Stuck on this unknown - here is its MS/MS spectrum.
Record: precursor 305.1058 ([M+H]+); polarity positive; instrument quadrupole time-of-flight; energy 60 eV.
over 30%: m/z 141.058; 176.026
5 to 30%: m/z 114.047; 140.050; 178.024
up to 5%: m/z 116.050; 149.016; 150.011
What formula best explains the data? C16H17ClN2O2. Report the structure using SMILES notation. O=C(O)C1CCCCN1Cc1ccc(Cl)c2cccnc12.
